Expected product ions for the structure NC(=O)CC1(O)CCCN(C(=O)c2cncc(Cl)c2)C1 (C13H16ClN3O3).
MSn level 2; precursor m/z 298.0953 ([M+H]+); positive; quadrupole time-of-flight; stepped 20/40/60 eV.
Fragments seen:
Product m/z	Relative intensity	label
76.019	20	C5H2N+
96.081	4	C6H10N+
111.995	100	C5H3ClN+
124.076	4	C7H10NO+
139.990	91	C6H3ClNO+
169.017	4	C7H6ClN2O+
235.064	34	C12H12ClN2O+
263.059	42	C13H12ClN2O2+
280.086	33	C13H15ClN3O2+
298.095	13	C13H17ClN3O3+
CCS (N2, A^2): 165.2
